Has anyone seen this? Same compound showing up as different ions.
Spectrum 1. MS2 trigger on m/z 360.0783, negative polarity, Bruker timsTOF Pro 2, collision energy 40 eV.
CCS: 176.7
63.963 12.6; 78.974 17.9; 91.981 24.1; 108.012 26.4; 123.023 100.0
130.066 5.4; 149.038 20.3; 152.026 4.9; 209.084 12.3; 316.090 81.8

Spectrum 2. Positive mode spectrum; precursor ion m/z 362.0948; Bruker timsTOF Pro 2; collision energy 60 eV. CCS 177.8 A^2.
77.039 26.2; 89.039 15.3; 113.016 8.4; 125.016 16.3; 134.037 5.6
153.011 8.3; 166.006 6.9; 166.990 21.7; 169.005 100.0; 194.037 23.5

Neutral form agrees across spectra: 361.0856 from 360.0783 as [M-H]-; 361.0875 from 362.0948 as [M+H]+.
Q: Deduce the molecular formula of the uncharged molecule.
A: C14H20ClN3O4S
Q: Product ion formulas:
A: from the [M+H]+ precursor, 194.037 C10H9ClNO+; 169.005 C8H6ClO2+; 166.990 C8H4ClO2+; 125.016 C7H6Cl+; 77.039 C6H5+
Q: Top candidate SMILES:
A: CN(C)S(=O)(=O)N1CCN(Cc2c(Cl)cccc2C(=O)O)CC1
Q: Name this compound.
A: 3-chloro-2-{[4-(dimethylsulfamoyl)piperazin-1-yl]methyl}benzoic acid
